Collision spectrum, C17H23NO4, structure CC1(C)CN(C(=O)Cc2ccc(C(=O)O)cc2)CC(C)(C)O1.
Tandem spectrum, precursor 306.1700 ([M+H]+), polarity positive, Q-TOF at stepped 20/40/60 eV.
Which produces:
69.070 <21> C5H9+, 70.066 <57> C4H8N+, 77.038 <64> C6H5+, 79.054 <26> C6H7+, 107.050 <459> C7H7O+, 109.102 <34> C8H13+, 126.128 <705> C8H16N+, 135.045 <562> C8H7O2+, 144.139 <179> C8H18NO+, 288.160 <162> C17H22NO3+, 306.171 <1000> C17H24NO4+
Ion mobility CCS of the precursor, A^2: 176.8
